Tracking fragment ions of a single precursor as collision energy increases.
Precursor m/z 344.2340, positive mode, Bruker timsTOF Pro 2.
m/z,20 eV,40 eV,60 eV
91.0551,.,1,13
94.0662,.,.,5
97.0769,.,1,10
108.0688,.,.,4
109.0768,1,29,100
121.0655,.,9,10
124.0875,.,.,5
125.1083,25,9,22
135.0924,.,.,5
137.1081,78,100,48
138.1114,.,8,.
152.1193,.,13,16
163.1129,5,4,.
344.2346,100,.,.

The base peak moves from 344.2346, C20H30N3O2+, at the lowest energy to 109.0768, C6H9N2+, at the highest.
ADDUCT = [M+H]+
FRAGMENTS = 152.1193 C8H14N3+; 137.1081 C8H13N2+; 125.1083 C7H13N2+; 109.0768 C6H9N2+; 91.0551 C7H7+
FORMULA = C20H29N3O2
SMILES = CCn1nc(C)c(CNC(=O)C(C)(C)Cc2ccccc2OC)c1C
